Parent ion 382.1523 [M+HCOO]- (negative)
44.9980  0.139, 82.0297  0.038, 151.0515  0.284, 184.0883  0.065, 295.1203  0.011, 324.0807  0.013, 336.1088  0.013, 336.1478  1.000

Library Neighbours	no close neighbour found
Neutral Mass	337.1539
Candidate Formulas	C9H21FN9O2P (+0.3 ppm), C11H24F4N3O2P (-0.4 ppm), C18H19N5O2 (+0.7 ppm), C13H19F4N5O (+4.5 ppm); 19 CHNOPSFCl formulas within 5 ppm
Formula	C18H19N5O2
Neutral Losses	CH2O2 (formic acid from the adduct) to 336.1478
Smiles	Cc1oncc1C(=O)NCCn1nc(-c2ccccn2)cc1C1CC1
Instrument	Orbitrap ID-X
Collision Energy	NCE 20
